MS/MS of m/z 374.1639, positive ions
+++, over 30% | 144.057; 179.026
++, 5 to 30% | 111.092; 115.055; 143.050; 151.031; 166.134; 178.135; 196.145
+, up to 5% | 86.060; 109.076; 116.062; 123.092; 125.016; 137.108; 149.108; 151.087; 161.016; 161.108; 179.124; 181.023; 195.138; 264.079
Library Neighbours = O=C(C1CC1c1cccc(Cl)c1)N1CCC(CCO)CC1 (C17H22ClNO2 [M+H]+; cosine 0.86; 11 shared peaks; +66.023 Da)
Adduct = [M+H]+
Candidate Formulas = C20H24ClN3O2 (+2.5 ppm), C15H22ClF2N7 (-7.2 ppm), C10H28ClN9S2 (-8.4 ppm), C16H20ClN9 (+9.7 ppm); 74 CHNOPSFCl formulas within 10 ppm
Formula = C20H24ClN3O2
Precursor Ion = C20H25ClN3O2+
Smiles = Cc1nn(C)c(C)c1C1OCCC1NC(=O)C1CC1c1ccc(Cl)cc1
Instrument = Bruker timsTOF Pro 2
Collision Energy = 40 eV
Ccs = 198.2
